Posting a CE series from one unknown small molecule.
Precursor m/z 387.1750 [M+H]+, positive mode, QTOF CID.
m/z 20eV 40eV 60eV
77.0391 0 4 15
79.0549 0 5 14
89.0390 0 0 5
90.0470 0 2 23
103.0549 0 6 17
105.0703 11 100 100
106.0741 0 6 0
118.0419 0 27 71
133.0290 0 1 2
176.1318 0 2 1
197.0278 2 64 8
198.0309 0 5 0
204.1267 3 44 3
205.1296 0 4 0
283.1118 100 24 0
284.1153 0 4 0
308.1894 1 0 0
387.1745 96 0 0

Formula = C21H26N2O3S
Smiles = CC(c1ccccc1)N1CCC(NC(=O)c2ccc(CS(C)(=O)=O)cc2)C1
